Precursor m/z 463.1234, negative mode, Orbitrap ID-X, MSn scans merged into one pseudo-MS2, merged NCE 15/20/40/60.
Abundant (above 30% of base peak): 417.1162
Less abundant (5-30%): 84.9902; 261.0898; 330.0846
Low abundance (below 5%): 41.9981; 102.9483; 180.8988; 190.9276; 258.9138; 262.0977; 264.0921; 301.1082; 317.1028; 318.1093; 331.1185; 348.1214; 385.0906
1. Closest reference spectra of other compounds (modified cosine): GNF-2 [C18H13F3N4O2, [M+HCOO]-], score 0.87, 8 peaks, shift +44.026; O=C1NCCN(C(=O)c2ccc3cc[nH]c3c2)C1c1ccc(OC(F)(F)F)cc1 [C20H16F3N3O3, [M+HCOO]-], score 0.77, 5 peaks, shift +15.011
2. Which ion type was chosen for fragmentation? [M+HCOO]-
3. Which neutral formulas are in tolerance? C20H17F3N4O3 (-0.2 ppm), C14H27FN2O7S2 (+2.0 ppm), C13H24ClFN4O8 (-3.5 ppm); 106 CHNOPSFCl formulas within 5 ppm
4. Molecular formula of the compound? C20H17F3N4O3
5. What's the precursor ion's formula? C21H18F3N4O5-
6. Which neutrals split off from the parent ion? CH2O2 (formic acid from the adduct) to 417.1162
7. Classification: Pyrimidines and pyrimidine derivatives
8. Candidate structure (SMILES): O=C(NCCO)c1cccc(-c2cc(Nc3ccc(OC(F)(F)F)cc3)ncn2)c1
9. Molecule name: GNF-5
